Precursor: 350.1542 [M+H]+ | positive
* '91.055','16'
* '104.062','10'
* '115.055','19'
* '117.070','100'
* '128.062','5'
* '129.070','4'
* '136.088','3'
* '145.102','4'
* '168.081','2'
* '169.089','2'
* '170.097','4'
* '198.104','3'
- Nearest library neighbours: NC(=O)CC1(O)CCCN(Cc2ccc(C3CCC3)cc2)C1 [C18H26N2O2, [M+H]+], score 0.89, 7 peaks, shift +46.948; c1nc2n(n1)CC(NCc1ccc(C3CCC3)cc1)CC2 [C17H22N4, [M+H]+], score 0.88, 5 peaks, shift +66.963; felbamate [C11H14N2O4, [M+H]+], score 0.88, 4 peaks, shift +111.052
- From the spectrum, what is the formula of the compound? C17H23N3O3S
- MS2 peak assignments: 117.070 C9H9+, 115.055 C9H7+, 91.055 C7H7+
- Proposed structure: c1(CS(=O)(=O)c2nnc(CO)n2CCC)ccc(C2CCC2)cc1
- Instrument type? Bruker timsTOF Pro 2
- Collision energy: 60 eV
- CCS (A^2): 182.4
